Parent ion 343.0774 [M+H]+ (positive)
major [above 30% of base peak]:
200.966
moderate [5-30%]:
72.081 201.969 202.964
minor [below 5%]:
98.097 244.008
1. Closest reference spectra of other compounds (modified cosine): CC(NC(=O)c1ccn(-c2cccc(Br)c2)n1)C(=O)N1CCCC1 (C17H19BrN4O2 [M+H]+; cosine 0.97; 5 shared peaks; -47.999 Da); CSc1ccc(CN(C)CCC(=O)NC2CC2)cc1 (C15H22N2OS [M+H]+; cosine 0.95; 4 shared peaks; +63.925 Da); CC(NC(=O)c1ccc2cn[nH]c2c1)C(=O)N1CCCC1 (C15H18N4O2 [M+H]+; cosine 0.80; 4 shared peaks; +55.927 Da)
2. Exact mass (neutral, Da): 342.0691
3. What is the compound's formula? C13H19BrN4O2
4. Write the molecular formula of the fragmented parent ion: C13H20BrN4O2+
5. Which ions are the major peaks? 244.008 C8H11BrN3O+; 200.966 C6H6BrN2O+; 72.081 C4H10N+
6. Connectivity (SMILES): Cc1c(Br)c(C(=O)NC(C)C(=O)N2CCCC2)nn1C
7. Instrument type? Bruker timsTOF Pro 2
8. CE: 40 eV
9. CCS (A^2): 173.4
